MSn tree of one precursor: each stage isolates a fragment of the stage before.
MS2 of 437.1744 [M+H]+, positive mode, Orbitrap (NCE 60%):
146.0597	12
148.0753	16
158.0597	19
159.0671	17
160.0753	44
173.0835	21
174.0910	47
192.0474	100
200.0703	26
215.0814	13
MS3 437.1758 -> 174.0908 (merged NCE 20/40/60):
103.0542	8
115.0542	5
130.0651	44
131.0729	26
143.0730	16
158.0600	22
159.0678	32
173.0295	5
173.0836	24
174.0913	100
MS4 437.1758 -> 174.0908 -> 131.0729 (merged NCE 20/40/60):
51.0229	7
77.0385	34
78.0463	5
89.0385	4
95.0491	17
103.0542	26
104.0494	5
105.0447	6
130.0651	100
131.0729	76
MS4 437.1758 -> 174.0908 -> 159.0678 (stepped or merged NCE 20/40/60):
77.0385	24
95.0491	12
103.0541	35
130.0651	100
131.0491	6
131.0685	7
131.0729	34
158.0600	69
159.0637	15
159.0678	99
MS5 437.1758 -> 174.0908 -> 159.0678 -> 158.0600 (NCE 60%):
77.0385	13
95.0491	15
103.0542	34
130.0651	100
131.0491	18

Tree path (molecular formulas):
C22H25N6O2S+ -(C11H13N5OS)-> C11H12NO+ -(C2H3O)-> C9H9N+
C22H25N6O2S+ -(C11H13N5OS)-> C11H12NO+ -(CH3)-> C10H9NO+ -(H)-> C10H8NO+
Best-fit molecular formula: C22H24N6O2S
Structural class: Organoheterocyclic compounds > Azoles > Tetrazoles
Suggested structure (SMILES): CCc1ccccc1-n1nnnc1SCC(=O)NCCc1c[nH]c2cc(OC)ccc12
